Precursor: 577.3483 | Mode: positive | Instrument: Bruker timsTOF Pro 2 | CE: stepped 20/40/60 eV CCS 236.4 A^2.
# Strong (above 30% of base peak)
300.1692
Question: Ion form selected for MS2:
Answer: [2M+Na]+
Question: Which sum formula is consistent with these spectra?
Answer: C15H23N3O2
Question: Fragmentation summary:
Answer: 300.1692 C15H23N3NaO2+
